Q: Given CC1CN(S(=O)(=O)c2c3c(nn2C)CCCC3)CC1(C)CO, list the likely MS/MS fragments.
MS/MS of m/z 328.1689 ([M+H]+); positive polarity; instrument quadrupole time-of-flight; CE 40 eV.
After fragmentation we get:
strong (>30%): 135.0921 [C8H11N2+] 136.0988 137.1077 [C8H13N2+] 199.0542 [C8H11N2O2S+] 328.1695 [C15H26N3O3S+]
medium (5-30%): 93.0449 [C5H5N2+] 94.0655 [C6H8N+] 95.0609 [C5H7N2+] 108.0685 [C6H8N2+] 112.1124 [C7H14N+] 121.0763 [C7H9N2+] 151.0874
CCS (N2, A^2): 175.3
